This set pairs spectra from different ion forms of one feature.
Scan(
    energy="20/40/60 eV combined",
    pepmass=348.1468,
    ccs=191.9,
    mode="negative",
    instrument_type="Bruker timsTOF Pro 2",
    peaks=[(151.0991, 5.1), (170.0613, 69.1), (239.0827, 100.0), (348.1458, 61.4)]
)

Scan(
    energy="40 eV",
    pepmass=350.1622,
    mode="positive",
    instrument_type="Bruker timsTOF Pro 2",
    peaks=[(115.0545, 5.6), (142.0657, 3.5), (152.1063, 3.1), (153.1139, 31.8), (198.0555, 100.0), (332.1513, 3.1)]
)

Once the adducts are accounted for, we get 349.1541 from 348.1468 as [M-H]-; 349.1549 from 350.1622 as [M+H]+.
- Molecular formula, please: C19H19N5O2
- Can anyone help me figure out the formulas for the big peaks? from the [M+H]+ precursor, 332.1513 C19H18N5O+; 198.0555 C12H8NO2+; 153.1139 C7H13N4+; 142.0657 C10H8N+
- What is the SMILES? C1CN(C(=O)c2ccc(-c3ccccc3)[nH]c2=O)Cc2nnc(CC)n21
